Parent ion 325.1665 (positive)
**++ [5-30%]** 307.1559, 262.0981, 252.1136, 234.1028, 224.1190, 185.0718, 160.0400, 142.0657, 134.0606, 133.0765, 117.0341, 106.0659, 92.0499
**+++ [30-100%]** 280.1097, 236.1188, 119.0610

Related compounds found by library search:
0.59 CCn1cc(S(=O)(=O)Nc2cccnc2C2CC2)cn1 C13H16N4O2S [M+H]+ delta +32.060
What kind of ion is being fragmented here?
[M+H]+
Which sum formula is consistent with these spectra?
C18H20N4O2
Loss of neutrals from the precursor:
C2H7N (dimethylamine or ethylamine) to 280.1097
Substructures:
amide, benzene ring, pyrimidine
Predicted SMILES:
CCNC(=O)c1ccc(C)c(NC(=O)c2ccnc(C3CC3)n2)c1
Instrument:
Bruker timsTOF Pro 2
Which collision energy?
40 eV
CCS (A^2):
186.2
